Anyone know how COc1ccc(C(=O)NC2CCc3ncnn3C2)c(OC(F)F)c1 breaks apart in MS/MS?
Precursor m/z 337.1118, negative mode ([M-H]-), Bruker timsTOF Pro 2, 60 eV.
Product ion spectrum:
strong (>30%): 137.0838 136.0168 135.0089 108.0221
medium (5-30%): 166.0509 151.0271 148.0401 133.0172 123.0448 121.0296 105.0223 96.0575 94.0413 91.0193 81.0340 80.0275
CCS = 176.7
